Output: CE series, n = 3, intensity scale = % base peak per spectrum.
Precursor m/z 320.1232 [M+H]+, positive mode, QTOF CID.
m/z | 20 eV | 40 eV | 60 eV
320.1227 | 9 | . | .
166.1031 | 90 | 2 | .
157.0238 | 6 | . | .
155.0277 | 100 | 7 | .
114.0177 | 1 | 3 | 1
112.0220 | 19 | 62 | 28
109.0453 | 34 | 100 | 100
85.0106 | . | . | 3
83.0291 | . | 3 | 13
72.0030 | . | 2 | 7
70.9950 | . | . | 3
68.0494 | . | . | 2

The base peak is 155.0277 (C6H7N2OS+) when the collision energy is low and 109.0453 (C7H6F+) when it is high.
1. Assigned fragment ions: 166.1031 C10H13FN+; 155.0277 C6H7N2OS+; 112.0220 C5H6NS+; 109.0453 C7H6F+
2. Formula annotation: C16H18FN3OS
3. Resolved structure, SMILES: Cc1csc(CNC(=O)N(Cc2ccccc2F)C2CC2)n1
